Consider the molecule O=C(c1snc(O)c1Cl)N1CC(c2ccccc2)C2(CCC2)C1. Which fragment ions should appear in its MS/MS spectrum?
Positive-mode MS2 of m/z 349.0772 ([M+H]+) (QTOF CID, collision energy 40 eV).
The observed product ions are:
mz,intensity
161.9417,100
129.0704,13
91.0553,11
128.0628,4
117.0708,3
143.0862,3
190.9680,2
